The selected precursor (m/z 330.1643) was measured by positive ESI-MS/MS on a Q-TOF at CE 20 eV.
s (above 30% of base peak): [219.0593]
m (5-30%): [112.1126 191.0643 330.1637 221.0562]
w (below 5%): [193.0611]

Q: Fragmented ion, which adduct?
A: [M+H]+
Q: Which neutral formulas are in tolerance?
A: C13H26F2NO4P (+0.8 ppm), C10H25ClFN7S (+1.7 ppm), C18H23N3OS (+2.6 ppm), C17H28ClNOS (-3.0 ppm), C18H20FN3O2 (+9.3 ppm); 40 CHNOPSFCl formulas within 10 ppm
Q: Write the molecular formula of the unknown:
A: C18H23N3OS
Q: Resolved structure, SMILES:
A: CCN(C(=O)CSc1nc(C)c(C)c(C)c1C#N)C1=CCCC1
